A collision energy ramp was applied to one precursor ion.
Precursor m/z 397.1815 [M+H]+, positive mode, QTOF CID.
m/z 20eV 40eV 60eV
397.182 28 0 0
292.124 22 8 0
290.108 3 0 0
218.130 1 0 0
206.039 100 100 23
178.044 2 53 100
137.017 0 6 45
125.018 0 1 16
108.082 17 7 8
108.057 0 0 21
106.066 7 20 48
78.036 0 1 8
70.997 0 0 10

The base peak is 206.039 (C9H8N3OS+) when the collision energy is low and 178.044 (C8H8N3S+) when it is high.
- What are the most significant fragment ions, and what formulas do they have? 292.124 C13H18N5OS+, 206.039 C9H8N3OS+, 178.044 C8H8N3S+, 137.017 C6H5N2S+, 125.018 C5H5N2S+, 108.082 C7H10N+, 106.066 C7H8N+
- Predicted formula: C20H24N6OS
- SMILES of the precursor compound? Cc1nc(-c2cnn(C)c2)sc1C(=O)N1CCN(C(C)c2cccnc2)CC1
